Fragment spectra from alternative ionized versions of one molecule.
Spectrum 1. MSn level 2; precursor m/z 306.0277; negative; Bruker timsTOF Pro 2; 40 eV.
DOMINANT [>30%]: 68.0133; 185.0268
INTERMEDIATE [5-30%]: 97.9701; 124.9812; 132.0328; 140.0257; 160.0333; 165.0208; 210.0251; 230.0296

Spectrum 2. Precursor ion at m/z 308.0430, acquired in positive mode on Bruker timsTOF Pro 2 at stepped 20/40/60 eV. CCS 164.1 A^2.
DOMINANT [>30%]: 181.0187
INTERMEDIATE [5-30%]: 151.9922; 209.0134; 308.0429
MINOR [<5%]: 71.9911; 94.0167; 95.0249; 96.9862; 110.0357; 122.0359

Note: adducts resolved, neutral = 307.0350 from 306.0277 as [M-H]-; 307.0357 from 308.0430 as [M+H]+.
Question: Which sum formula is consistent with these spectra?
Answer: C9H8F3N5O2S
Question: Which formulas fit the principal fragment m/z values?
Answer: from the [M+H]+ precursor, 209.0134 C7H5N4O2S+
Question: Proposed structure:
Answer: O=C(CNc1nnc(-c2ccon2)s1)NCC(F)(F)F
Question: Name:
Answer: 2-{[5-(1,2-oxazol-3-yl)-1,3,4-thiadiazol-2-yl]amino}-N-(2,2,2-trifluoroethyl)acetamide
